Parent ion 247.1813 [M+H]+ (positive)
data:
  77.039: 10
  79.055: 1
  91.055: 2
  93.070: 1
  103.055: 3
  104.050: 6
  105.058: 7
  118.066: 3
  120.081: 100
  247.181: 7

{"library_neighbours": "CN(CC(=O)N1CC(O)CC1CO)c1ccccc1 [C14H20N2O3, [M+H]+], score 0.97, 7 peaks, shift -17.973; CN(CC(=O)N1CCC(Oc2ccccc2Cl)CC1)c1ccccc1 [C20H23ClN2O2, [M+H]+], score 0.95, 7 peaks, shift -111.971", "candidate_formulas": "C12H23FN2O2 (-1.4 ppm), C15H22N2O (+3.3 ppm), C13H27O2P (-3.4 ppm), C14H27ClO (-4.1 ppm); 5 CHNOPSFCl formulas within 10 ppm", "formula": "C15H22N2O", "fragments": "120.081 C8H10N+; 105.058 C7H7N+; 77.039 C6H5+", "diagnostic_ions": "77.039 = phenyl", "smiles": "CN(CC(=O)NC1CCCCC1)c1ccccc1", "instrument": "Bruker timsTOF Pro 2", "collision_energy": "stepped 20/40/60 eV", "ccs": "164.6"}
